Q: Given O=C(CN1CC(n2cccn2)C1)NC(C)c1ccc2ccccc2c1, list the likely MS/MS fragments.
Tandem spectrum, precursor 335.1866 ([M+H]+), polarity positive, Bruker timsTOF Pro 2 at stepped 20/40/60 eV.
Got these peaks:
above 30% of base peak | 155.0860
5-30% | 153.0703; 181.1088; 154.0775; 335.1871; 129.0701; 127.0545; 115.0546
Ion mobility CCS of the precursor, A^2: 183.8
